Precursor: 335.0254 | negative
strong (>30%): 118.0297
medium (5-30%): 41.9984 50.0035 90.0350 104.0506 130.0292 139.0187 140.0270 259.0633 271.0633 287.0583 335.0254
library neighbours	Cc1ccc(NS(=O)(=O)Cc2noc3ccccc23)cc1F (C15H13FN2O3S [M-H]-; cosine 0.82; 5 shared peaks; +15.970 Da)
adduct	[M-H]-
neutral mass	336.0335
formula	C15H13ClN2O3S
precursor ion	C15H12ClN2O3S-
fragments	140.0270 C7H7ClN-; 118.0297 C7H4NO-; 90.0350 C6H4N-
smiles	C(c1noc2ccccc12)S(=O)(=O)Nc1ccc(C)cc1Cl
instrument	Orbitrap ID-X, MSn scans merged into one pseudo-MS2
collision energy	merged NCE 20/30/40/60
